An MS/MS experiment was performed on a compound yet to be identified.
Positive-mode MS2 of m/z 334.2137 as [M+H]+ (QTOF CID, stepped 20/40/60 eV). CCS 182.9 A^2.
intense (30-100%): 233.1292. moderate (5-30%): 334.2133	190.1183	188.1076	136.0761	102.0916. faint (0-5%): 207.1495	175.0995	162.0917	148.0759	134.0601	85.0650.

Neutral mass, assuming [M+H]+: 334.2137 - 1.0073 = 333.2064 Da.
How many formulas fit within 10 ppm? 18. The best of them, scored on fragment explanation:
C11H27N9OS +1.5 ppm, 72%
C18H27N3O3 +3.5 ppm, 91%
C13H28ClN7O +6.1 ppm, 65%
C12H28N7O2P +6.6 ppm, 76%
C11H24FN9O2 +8.2 ppm, 85%
With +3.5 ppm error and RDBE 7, C18H27N3O3 fits the fragments better than the alternatives.
Which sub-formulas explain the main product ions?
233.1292 C13H17N2O2+, loss of C5H11NO
188.1076 C12H14NO+, loss of C6H14N2O2
162.0917 C10H12NO+, loss of C8H16N2O2
136.0761 C8H10NO+, loss of C10H18N2O2
102.0916 C5H12NO+, loss of C13H16N2O2
It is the C18H27N3O3 compound drawn as COc1cccc(N2CCC(CNC(=O)NCC3CCCO3)C2)c1.
